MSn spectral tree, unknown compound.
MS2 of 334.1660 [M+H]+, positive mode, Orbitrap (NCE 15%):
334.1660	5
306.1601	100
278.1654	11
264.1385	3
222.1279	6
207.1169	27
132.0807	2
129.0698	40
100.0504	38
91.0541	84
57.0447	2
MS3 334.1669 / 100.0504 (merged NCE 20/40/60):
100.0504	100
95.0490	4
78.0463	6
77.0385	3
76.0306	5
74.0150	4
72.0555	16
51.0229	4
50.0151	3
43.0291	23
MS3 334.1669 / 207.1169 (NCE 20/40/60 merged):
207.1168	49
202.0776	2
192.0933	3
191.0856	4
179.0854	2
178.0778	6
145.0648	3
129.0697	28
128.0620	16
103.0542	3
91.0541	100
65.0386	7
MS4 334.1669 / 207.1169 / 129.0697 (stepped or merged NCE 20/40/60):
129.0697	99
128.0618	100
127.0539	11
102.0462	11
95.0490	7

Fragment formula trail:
C19H20N5O+, minus C3H5N5O gives C16H15+, minus C6H6 gives C10H9+
From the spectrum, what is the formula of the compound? C19H19N5O
Which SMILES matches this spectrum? O=C(Cn1cnnn1)N1CCc2ccccc2C1Cc1ccccc1
